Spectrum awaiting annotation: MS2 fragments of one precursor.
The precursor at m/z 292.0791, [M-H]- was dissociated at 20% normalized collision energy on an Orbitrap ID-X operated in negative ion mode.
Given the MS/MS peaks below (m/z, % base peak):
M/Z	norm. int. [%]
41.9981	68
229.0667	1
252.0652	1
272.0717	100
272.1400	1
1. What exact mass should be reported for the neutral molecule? 293.0863
2. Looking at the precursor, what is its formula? C15H12F2NO3-
3. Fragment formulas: 272.0717 C15H11FNO3-; 41.9981 CNO-
4. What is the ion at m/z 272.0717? C15H11FNO3-
5. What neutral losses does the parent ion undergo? FH (hydrogen fluoride) to 272.0717
6. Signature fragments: 41.9981 = cyanate
7. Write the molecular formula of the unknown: C15H13F2NO3
8. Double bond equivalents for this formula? 9
9. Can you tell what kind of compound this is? Benzenoids > Benzene and substituted derivatives > Diphenylethers
10. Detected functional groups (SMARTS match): amide; phenol; benzene ring; aryl fluoride
11. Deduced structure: CCc1cc(O)c(Oc2ccc(C(N)=O)cc2F)cc1F
